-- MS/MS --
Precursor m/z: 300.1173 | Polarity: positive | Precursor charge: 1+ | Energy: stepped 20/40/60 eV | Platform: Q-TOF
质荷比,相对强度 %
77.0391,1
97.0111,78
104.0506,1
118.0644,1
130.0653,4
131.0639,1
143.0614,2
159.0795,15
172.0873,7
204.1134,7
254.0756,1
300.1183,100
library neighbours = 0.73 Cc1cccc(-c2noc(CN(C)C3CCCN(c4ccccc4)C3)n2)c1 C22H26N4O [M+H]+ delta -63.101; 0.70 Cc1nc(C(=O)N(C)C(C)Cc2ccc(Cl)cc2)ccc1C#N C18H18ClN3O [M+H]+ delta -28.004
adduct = [M+H]+
candidate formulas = C16H17N3OS (+2.6 ppm), C13H15F6N (-2.8 ppm), C15H22ClNOS (-3.5 ppm), C15H19ClFNO2 (+4.0 ppm), C10H19F2N3O3S (-5.0 ppm); 32 CHNOPSFCl formulas within 10 ppm
formula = C16H17N3OS
smiles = OCCn1nc(-c2ccccc2)cc1NCc1ccsc1
name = 2-(3-phenyl-5-{[(thiophen-3-yl)methyl]amino}-1H-pyrazol-1-yl)ethan-1-ol
